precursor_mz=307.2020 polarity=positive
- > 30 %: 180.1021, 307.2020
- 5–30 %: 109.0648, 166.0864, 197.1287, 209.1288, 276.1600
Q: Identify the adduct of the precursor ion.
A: [M+H]+
Q: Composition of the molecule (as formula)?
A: C17H26N2O3
Q: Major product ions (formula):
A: 197.1287 C10H17N2O2+, 180.1021 C10H14NO2+, 166.0864 C9H12NO2+
Q: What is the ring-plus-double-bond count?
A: 6
Q: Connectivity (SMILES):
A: CCc1ccc(C(=O)N2CCN(C)C3(CCOCC3)CC2)o1
Q: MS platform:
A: Orbitrap ID-X
Q: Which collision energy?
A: NCE 20
